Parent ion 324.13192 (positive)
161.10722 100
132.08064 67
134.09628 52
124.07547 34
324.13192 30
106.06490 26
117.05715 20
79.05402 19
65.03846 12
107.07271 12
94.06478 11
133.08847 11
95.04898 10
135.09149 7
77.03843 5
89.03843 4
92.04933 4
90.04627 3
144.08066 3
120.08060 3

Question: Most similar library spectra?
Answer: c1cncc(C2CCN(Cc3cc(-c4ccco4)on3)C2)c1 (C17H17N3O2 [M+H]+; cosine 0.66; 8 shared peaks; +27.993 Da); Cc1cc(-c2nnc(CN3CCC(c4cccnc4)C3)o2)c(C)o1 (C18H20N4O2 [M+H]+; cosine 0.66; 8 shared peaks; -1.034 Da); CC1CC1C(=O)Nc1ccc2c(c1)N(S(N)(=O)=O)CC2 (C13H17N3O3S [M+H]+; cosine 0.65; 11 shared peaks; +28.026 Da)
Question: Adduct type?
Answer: [M+H]+
Question: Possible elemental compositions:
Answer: C16H16F3N3O (+0.3 ppm), C8H18ClF4N7 (-0.6 ppm), C10H18FN5O6 (+1.6 ppm), C14H21N5S2 (+2.5 ppm), C13H17F4N3O2 (-3.2 ppm); 20 CHNOPSFCl formulas within 5 ppm
Question: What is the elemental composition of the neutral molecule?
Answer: C16H16F3N3O
Question: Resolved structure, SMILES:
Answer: c1ccc(CN2CC(Oc3ccnc(C(F)(F)F)c3)C2)nc1C
Question: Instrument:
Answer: Orbitrap ID-X, MSn scans merged into one pseudo-MS2
Question: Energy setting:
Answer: stepped or merged NCE 20/30/40/60
